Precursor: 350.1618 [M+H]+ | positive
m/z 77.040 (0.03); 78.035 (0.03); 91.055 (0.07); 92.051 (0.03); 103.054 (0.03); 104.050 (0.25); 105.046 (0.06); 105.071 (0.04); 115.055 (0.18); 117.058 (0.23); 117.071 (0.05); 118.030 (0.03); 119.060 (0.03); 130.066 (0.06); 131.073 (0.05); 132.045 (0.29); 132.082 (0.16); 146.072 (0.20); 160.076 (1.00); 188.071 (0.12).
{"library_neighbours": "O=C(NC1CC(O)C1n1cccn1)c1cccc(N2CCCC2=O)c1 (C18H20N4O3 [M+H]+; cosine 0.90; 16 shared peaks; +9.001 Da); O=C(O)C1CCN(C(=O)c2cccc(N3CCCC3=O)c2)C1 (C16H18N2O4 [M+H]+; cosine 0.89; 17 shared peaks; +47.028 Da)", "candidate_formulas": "C16H28FNO2S2 (-0.1 ppm), C19H19N5O2 (+1.9 ppm), C16H23ClF3N3 (+3.6 ppm), C15H27NO6S (-4.0 ppm), C8H25ClFN9OS (-8.6 ppm); 55 CHNOPSFCl formulas within 10 ppm", "formula": "C19H19N5O2", "smiles": "Cn1c(CNC(=O)c2cccc(N3CCCC3=O)c2)nc2cccnc21", "name": "N-({3-methyl-3H-imidazo[4,5-b]pyridin-2-yl}methyl)-3-(2-oxopyrrolidin-1-yl)benzamide", "instrument": "Bruker timsTOF Pro 2", "collision_energy": "60 eV", "ccs": "188.3"}
